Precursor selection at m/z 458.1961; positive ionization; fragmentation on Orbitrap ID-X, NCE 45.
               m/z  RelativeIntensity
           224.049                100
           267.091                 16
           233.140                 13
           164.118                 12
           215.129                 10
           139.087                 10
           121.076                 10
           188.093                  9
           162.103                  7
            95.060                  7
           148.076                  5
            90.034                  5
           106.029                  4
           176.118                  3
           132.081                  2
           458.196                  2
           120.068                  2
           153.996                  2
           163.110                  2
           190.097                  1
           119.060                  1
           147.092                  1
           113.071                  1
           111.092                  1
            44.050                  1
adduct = [M+H]+
formula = C21H27N7O3S
smiles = c1ccnc(N2CCN(C(=O)CN(C)S(=O)(=O)c3ccc4c(c3)nnn4C(C)C)CC2)c1
